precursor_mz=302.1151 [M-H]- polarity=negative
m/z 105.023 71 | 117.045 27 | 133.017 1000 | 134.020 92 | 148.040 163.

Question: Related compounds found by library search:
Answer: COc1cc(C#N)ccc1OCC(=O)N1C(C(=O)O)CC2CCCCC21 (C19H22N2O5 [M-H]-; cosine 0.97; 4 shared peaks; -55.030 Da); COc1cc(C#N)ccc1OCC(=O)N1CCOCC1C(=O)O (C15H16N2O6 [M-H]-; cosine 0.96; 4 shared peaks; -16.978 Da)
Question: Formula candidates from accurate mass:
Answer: C15H17N3O4 (+1.6 ppm), C16H13N7 (-2.9 ppm), C10H17F4N3O3 (+5.8 ppm), C11H23ClFNO5 (-8.3 ppm), C13H16F3N3O2 (+9.6 ppm); 37 CHNOPSFCl formulas within 10 ppm
Question: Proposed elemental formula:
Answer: C15H17N3O4
Question: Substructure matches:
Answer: amide, lactam, methoxy, nitrile, benzene ring
Question: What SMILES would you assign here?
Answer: COc1cc(C#N)ccc1OCC(=O)NC1CC(=O)N(C)C1
Question: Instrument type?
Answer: Bruker timsTOF Pro 2
Question: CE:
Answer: 40 eV
Question: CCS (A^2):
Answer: 172.4
